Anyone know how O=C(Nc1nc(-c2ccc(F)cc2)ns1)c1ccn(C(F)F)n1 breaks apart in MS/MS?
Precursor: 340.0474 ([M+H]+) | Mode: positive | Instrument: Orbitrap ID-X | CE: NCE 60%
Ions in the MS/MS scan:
167.0093 (9), 166.0507 (6), 163.0320 (100), 145.0214 (19), 126.0125 (5), 122.0405 (11), 95.0242 (68)
